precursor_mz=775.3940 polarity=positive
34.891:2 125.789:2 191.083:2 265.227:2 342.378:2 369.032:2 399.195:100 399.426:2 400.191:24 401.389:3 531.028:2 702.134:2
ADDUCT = [2M+Na]+
FORMULA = C21H24N6O
SMILES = CC1CCN(C(=O)c2ccc(-n3cncn3)nc2)CCN1Cc1ccccc1
INSTRUMENT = Bruker timsTOF Pro 2
COLLISION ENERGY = 40 eV
CCS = 267.9
